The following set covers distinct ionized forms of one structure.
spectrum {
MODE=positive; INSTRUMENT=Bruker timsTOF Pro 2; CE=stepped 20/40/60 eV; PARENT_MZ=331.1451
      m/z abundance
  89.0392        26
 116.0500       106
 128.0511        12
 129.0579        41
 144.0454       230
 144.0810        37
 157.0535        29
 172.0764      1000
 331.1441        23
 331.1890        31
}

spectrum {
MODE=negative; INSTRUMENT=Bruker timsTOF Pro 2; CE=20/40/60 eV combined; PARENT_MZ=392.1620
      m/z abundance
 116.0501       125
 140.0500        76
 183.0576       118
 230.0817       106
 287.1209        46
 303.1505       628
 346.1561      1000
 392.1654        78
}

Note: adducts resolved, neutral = 347.1644 from 331.1451 as [M+H-NH3]+, 347.1638 from 392.1620 as [M+HCOO]-.
1. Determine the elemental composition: C21H21N3O2
2. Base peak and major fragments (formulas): from the [M+HCOO]- precursor, 346.1561 C21H20N3O2-, 303.1505 C20H19N2O-, 183.0576 C11H7N2O-, 140.0500 C10H6N-, 116.0501 C8H6N-
3. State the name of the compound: 2-(1-ethyl-1H-indole-3-carbonyl)-1,2,3,4-tetrahydroisoquinoline-3-carboxamide
4. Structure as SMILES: CCn1cc(C(=O)N2Cc3ccccc3CC2C(N)=O)c2ccccc21
